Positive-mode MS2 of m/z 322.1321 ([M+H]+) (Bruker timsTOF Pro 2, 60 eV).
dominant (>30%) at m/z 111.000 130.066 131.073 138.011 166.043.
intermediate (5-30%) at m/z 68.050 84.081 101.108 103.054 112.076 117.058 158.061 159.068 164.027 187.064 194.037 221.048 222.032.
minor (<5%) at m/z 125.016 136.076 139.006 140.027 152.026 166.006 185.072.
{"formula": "C16H20ClN3O2", "smiles": "O=C(C1CCN(c2cccc(Cl)c2)C1=O)N1CCNC(C)C1"}
